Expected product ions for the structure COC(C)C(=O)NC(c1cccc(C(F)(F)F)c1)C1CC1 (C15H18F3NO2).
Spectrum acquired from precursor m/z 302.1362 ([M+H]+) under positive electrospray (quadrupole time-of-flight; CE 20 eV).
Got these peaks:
(159.042, 2)
(179.067, 4)
(199.074, 100)
(216.100, 16)
(242.115, 3)
(302.136, 4)
